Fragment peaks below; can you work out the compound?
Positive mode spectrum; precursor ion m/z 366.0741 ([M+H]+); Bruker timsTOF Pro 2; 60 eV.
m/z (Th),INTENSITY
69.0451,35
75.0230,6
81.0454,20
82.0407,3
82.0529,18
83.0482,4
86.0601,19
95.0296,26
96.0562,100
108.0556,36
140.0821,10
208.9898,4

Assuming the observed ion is [M+H]+, M is 366.0741 - 1.0073 = 365.0668 Da.
134 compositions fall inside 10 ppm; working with C13H14F3N3O4S (+3.0 ppm; RDBE 7).
Can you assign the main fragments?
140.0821 C6H10N3O+, loss of C7H5F3O3S
108.0556 C5H6N3+, loss of C8H9F3O4S
96.0562 C4H6N3+, loss of C9H9F3O4S
82.0529 C4H6N2+, loss of C9H9F3NO4S
75.0230 C6H3+, loss of C7H12F3N3O4S
69.0451 C3H5N2+, loss of C10H10F3NO4S
Assign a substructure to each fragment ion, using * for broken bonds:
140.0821 *Nc1cnn(CCOC)c1
108.0556 *CCn1cc(N*)cn1
96.0562 *Cn1cc(N*)cn1
82.0529 *Cn1cc(*)cn1
Spectrum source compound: COCCn1cc(NS(=O)(=O)c2ccc(OC(F)(F)F)cc2)cn1, C13H14F3N3O4S.
